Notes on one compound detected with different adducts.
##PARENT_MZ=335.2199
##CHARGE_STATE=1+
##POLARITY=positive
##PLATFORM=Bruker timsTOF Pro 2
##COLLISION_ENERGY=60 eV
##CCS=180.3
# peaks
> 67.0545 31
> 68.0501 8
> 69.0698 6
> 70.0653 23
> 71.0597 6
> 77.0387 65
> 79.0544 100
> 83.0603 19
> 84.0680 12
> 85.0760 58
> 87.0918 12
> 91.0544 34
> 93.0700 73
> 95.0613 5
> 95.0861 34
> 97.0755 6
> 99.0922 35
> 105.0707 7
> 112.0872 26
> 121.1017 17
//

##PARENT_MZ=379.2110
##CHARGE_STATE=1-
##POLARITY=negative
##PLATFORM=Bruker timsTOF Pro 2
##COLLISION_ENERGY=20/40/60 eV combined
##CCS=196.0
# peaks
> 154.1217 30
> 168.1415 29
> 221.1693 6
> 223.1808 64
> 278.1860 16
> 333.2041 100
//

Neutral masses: 334.2126 from 335.2199 as [M+H]+, 334.2128 from 379.2110 as [M+HCOO]-.
- Formula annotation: C16H26N6O2
- Annotate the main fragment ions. from the [M+HCOO]- precursor, 333.2041 C16H25N6O2-, 223.1808 C13H23N2O-
- Proposed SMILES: O=C(CCC1CCCCC1)N1CCN(C(=O)Cn2cnnn2)CC1
- Name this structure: 3-cyclohexyl-1-{4-[2-(1H-1,2,3,4-tetrazol-1-yl)acetyl]piperazin-1-yl}propan-1-one
